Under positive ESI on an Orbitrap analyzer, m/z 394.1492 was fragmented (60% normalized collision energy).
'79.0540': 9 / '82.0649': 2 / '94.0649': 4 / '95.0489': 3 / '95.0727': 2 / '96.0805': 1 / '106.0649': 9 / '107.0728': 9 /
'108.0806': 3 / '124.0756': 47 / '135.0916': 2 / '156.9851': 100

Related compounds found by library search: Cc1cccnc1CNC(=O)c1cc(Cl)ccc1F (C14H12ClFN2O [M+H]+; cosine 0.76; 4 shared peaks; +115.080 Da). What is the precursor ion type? [M+H]+. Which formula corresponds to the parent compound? C20H22ClF2N3O. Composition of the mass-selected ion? C20H23ClF2N3O+. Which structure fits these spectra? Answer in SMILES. Cc1ccc(CNCC2(F)CCN(C(=O)c3ccc(F)c(Cl)c3)CC2)nc1. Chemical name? Befiradol.
